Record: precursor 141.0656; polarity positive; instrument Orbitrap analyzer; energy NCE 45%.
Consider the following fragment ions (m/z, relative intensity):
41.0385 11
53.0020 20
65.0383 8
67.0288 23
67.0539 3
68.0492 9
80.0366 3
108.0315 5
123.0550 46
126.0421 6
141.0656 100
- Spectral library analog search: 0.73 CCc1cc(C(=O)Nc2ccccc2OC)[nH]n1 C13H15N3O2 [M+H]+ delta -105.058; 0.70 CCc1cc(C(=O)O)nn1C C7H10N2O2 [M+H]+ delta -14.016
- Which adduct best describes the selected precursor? [M+H]+
- Deduce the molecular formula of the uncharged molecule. C6H8N2O2
- Major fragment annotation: 126.0421 C5H6N2O2+, 123.0550 C6H7N2O+, 108.0315 C5H4N2O+, 67.0288 C3H3N2+
- Name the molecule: 5-ethyl-1H-pyrazole-3-carboxylic Acid
- Assigned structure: CCc1cc(C(=O)O)n[nH]1
